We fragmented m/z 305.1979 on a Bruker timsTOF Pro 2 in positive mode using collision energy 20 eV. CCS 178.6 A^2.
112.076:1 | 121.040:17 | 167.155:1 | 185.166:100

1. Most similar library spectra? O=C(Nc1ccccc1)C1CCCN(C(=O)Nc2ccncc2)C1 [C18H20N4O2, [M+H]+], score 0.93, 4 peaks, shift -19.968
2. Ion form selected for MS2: [M+H]+
3. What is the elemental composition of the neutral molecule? C16H24N4O2
4. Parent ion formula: C16H25N4O2+
5. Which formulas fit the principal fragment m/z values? 185.166 C10H21N2O+; 121.040 C6H5N2O+
6. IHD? 7
7. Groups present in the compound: amide, urea, pyridine, piperidine
8. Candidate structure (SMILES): CC(C)CNC(=O)C1CCCN(C(=O)Nc2ccncc2)C1
